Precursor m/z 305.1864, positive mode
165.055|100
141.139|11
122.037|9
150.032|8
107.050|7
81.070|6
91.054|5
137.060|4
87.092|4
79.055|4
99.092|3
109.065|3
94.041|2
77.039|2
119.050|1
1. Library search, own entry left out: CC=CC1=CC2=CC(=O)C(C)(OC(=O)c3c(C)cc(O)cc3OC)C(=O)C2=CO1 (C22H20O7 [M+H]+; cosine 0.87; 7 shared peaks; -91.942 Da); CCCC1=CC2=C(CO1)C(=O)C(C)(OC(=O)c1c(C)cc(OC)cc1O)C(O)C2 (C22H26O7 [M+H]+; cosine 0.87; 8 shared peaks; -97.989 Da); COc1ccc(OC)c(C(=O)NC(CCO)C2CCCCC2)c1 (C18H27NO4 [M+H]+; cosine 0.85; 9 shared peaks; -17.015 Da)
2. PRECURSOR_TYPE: [M+H]+
3. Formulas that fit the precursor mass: C17H24N2O3 (+1.4 ppm), C12H24F4N2O2 (+5.7 ppm), C17H27ClF2 (+7.2 ppm); 15 CHNOPSFCl formulas within 10 ppm
4. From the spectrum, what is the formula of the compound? C17H24N2O3
5. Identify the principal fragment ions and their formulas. 165.055 C9H9O3+; 141.139 C8H17N2+; 122.037 C7H6O2+
6. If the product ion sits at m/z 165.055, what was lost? C8H16N2
7. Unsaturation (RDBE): 7
8. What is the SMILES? COc1cc(C)cc(C(=O)N2CCN(CC3CC3)CC2)c1O
9. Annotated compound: 2-[4-(cyclopropylmethyl)piperazine-1-carbonyl]-6-methoxy-4-methylphenol
10. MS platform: Bruker timsTOF Pro 2
11. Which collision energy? 40 eV
12. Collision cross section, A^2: 176.4
